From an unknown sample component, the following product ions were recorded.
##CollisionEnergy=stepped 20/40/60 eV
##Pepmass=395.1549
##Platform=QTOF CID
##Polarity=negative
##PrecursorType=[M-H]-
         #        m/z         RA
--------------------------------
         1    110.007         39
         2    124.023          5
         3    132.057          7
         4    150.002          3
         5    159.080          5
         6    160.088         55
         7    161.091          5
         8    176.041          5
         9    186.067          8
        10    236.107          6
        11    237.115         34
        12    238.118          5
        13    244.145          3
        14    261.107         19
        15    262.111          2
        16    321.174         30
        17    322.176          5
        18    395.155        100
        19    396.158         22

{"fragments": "261.107 C14H17N2OS-; 160.088 C9H10N3-; 110.007 C5H4NS-", "formula": "C21H24N4O2S", "groups": "amide, nitrile, thioether, pyridine", "smiles": "N#Cc1c2c(n(CC3CCCO3)c1NC(=O)CSc1ccccn1)CCCC2"}
